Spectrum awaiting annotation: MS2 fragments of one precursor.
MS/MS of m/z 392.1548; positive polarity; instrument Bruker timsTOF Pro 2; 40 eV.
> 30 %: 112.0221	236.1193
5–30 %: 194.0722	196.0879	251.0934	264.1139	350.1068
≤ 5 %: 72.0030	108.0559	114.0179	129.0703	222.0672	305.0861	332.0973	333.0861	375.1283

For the [M+H]+ case the neutral comes to 392.1548 - 1.0073 = 391.1475 Da.
Within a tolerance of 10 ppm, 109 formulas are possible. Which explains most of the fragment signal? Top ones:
C16H16F3N9 -1.4 ppm, 97%
C11H22N9O5P -1.6 ppm, 98%
C15H20F3N5O4 +2.0 ppm, 98%
C21H21N5OS +2.2 ppm, 98%
Coverage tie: C21H21N5OS and C11H22N9O5P. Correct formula C21H21N5OS, mass error +2.2 ppm, RDBE 14.
Observed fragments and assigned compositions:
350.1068 C18H16N5OS+, loss of propene (C3H6)
264.1139 C16H14N3O+, loss of C5H8N2S
251.0934 C14H11N4O+, loss of C7H11NS
236.1193 C15H14N3+, loss of C6H8N2OS
196.0879 C12H10N3+, loss of C9H12N2OS
194.0722 C12H8N3+, loss of C9H14N2OS
112.0221 C5H6NS+, loss of C16H16N4O
Conclusion: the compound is c12cnn(C(C)C)c1nc(-c1ccccc1)cc2C(=O)NCc1nc(C)cs1, formula C21H21N5OS.
